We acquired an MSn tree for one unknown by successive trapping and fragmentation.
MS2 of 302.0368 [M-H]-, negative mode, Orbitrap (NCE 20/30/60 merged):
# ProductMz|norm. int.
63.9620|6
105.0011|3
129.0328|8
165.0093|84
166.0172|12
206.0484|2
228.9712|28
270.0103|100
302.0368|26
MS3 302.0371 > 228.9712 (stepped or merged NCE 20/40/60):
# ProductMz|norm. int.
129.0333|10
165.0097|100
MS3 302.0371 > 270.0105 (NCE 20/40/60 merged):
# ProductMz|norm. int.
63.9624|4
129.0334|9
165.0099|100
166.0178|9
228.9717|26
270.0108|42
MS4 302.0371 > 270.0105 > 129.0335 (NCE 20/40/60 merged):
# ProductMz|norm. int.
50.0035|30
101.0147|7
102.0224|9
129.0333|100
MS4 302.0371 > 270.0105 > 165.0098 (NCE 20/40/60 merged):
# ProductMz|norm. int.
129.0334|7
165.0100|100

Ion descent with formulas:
C11H13ClN3O3S- -(CH4O)-> C10H9ClN3O2S- -(C3H6ClO2S)-> C7H3N3-
- Suggest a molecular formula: C11H14ClN3O3S
- SMILES: O(C)C(C)CS(=O)(=O)Nc1cc(Cl)cc2cn[nH]c12
